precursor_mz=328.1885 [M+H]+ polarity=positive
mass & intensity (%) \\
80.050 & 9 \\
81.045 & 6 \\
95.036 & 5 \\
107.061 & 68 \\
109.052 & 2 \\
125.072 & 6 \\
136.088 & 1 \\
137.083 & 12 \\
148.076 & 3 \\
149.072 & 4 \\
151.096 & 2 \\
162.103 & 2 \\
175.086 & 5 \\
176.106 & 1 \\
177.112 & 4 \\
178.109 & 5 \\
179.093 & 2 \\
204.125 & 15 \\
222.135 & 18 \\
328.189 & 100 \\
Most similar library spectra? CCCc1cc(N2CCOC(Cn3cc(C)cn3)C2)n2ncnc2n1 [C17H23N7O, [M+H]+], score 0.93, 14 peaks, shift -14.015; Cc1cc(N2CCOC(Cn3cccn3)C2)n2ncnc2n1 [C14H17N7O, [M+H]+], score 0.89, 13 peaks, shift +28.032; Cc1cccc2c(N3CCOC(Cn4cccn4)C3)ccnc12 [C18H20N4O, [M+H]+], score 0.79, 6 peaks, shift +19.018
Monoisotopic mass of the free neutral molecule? 327.1808
Which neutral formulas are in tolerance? C16H21N7O (+1.4 ppm), C20H25NO3 (-6.8 ppm), C9H26N7O4P (+8.7 ppm); 31 CHNOPSFCl formulas within 10 ppm
Formula: C16H21N7O
What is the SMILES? CCCc1cc(N2CCOC(Cn3cccn3)C2)n2ncnc2n1
Instrument: Bruker timsTOF Pro 2
Collision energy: stepped 20/40/60 eV
Collision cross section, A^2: 175.2
